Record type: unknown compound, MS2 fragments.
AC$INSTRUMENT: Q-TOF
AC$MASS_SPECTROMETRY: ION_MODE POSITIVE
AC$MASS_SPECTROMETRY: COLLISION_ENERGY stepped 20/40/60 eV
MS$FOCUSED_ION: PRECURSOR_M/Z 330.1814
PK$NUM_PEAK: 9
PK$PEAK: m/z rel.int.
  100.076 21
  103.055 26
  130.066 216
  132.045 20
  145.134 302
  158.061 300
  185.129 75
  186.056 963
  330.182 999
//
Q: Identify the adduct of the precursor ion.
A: [M+H]+
Q: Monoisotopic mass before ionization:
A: 329.1739
Q: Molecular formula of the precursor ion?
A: C18H24N3O3+
Q: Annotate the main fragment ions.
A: 186.056 C11H8NO2+; 185.129 C9H17N2O2+; 158.061 C10H8NO+; 145.134 C7H17N2O+; 130.066 C9H8N+
Q: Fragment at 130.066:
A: C9H8N+
Q: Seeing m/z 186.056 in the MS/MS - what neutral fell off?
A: C7H16N2O
Q: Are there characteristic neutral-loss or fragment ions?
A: 100.076 = methylene-morpholinium
Q: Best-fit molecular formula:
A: C18H23N3O3
Q: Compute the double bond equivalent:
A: 9
Q: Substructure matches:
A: amide, tertiary amine, benzene ring, pyridine, morpholine
Q: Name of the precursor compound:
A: 1-(2-{2-[(dimethylamino)methyl]morpholin-4-yl}-2-oxoethyl)-1,4-dihydroquinolin-4-one
Q: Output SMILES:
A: CN(C)CC1CN(C(=O)Cn2ccc(=O)c3ccccc32)CCO1
